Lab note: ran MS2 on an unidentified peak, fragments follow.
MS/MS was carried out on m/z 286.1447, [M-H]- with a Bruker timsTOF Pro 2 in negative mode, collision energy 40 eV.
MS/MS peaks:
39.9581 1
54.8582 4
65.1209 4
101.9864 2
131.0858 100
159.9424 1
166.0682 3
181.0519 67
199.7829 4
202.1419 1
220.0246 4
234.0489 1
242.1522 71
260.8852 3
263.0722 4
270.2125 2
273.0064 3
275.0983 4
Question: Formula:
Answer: C17H21NO3
Question: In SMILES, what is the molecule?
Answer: O=C(O)C1CCCN(C(=O)C2(Cc3ccccc3)CC2)C1
